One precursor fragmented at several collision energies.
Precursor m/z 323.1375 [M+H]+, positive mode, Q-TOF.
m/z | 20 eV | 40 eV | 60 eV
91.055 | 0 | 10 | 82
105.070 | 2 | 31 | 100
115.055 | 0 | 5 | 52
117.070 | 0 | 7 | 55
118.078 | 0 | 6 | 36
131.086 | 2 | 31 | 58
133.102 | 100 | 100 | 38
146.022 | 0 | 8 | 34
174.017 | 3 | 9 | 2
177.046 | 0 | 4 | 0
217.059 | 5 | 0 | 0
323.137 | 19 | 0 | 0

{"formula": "C17H17F3N2O", "smiles": "Cc1cccc(C)c1CCNC(=O)c1cccnc1C(F)(F)F"}
